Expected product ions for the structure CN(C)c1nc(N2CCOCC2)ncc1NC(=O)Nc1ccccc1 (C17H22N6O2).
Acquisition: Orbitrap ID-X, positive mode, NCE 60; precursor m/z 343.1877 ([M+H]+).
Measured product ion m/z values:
135.0666(0.02)
137.0820(0.02)
151.0977(0.04)
163.0614(0.05)
163.0854(0.06)
164.0930(0.08)
166.1088(0.03)
178.1088(0.24)
179.0928(0.10)
191.0803(0.05)
206.1037(0.27)
222.1351(0.10)
224.1509(0.06)
250.1299(1.00)
